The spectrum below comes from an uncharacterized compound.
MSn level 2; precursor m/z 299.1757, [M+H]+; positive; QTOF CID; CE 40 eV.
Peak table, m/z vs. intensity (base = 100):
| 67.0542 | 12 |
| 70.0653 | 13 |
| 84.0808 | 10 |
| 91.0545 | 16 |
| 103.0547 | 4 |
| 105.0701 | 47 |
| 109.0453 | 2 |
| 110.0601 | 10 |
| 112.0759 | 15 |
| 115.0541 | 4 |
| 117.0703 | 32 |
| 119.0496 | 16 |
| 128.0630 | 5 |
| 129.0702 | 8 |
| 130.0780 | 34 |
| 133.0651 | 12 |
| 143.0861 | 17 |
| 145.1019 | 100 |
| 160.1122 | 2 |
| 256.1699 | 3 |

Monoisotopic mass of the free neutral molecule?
298.1681
Which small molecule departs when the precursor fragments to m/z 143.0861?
C7H12N2O2
Which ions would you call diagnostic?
91.0545 = benzyl/tropylium
Q: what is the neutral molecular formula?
C18H22N2O2
Equivalents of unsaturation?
9
Proposed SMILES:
CC(=O)NCCC(=O)NC(C)Cc1ccc2ccccc2c1
Best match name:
3-acetamido-N-[1-(naphthalen-2-yl)propan-2-yl]propanamide
